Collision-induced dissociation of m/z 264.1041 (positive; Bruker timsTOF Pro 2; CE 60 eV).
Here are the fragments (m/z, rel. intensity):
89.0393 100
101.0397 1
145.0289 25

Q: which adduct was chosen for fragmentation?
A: [M+H]+
Q: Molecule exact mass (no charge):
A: 263.0958
Q: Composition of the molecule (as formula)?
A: C14H14FNO3
Q: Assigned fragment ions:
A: 145.0289 C9H5O2+, 89.0393 C4H6FO+
Q: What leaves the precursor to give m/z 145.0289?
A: C5H10FNO
Q: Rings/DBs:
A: 8
Q: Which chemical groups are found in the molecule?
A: amide, alcohol, benzene ring, pyrrolidine, furan
Q: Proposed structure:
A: O=C(c1cc2ccccc2o1)N1CC(F)CC1CO
Q: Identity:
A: [(2S,4S)-1-(1-benzofuran-2-carbonyl)-4-fluoropyrrolidin-2-yl]methanol
